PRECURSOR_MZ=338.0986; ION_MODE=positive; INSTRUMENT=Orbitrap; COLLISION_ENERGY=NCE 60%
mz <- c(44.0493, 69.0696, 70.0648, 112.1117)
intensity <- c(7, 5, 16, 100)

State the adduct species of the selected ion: [M+H]+. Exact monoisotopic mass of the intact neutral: 337.0919. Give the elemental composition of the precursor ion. C15H20N3O2S2+. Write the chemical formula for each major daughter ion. 112.1117 C7H14N+; 70.0648 C4H8N+; 44.0493 C2H6N+. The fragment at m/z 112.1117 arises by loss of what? C8H6N2O2S2. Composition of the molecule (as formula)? C15H19N3O2S2. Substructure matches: ketone, tertiary amine, thioether, piperidine, thiophene. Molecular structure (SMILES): CC1CCN(Cc2nnc(SCC(=O)c3cccs3)o2)CC1.
